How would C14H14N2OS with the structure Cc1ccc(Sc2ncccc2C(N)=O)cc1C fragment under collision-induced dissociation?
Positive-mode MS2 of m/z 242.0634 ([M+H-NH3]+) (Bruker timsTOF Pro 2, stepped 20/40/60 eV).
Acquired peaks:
mz,intensity,formula
242.064,100,C14H12NOS+
198.038,33,C12H8NS+
199.045,20,C12H9NS+
214.069,7,C13H12NS+
78.034,4,C5H4N+
128.063,4,
212.053,4,C13H10NS+
154.066,4,
213.061,4,C13H11NS+
153.058,4,
227.040,3,C13H9NOS+
210.090,2,
226.032,2,C13H8NOS+
127.054,2,
172.021,2,
CCS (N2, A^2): 146.9
